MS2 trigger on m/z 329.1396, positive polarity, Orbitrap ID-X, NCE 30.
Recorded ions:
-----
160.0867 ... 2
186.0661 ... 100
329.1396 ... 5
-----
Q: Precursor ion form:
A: [M+H]+
Q: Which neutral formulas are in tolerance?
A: C20H16N4O (-0.3 ppm), C9H21FN6O4S (-1.8 ppm), C13H22F2O7 (-3.2 ppm); 27 CHNOPSFCl formulas within 5 ppm
Q: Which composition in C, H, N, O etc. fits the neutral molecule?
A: C20H16N4O
Q: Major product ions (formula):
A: 186.0661 C10H8N3O+
Q: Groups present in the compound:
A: amide, benzene ring, pyridine, pyrazole
Q: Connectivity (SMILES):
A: Cc1c(C(=O)Nc2ccc3ccccc3c2)cnn1-c1ccccn1
Q: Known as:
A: 5-methyl-N-(2-naphthyl)-1-(2-pyridinyl)-1H-pyrazole-4-carboxamide
